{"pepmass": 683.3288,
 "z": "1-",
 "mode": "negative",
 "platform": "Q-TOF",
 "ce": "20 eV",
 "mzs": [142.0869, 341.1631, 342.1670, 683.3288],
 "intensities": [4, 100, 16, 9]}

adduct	[2M-H]-
neutral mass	342.1692
formula	C18H22N4O3
smiles	O=C(Nc1cnn(Cc2ccccc2)c1)NC1CCC(C(=O)O)CC1
